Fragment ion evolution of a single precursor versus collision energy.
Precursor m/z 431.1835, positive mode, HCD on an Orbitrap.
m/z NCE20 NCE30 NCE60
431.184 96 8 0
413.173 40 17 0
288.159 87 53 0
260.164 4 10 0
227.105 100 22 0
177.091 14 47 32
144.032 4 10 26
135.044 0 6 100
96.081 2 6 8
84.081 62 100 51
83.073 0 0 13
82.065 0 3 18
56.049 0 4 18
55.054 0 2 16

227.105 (C10H16ClN4+) dominates at low energy and 135.044 (C8H7O2+) at high energy.
Determine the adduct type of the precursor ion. [M+H]+. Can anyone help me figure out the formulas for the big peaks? 413.173 C22H26ClN4O2+, 288.159 C17H22NO3+, 227.105 C10H16ClN4+, 177.091 C11H13O2+, 144.032 C5H7ClN3+, 135.044 C8H7O2+, 84.081 C5H10N+, 83.073 C5H9N+. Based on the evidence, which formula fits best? C22H27ClN4O3. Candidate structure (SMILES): CN(c1ncc(Cl)cn1)C1CCN(C(=O)COc2cccc3c2OC(C)(C)C3)CC1.
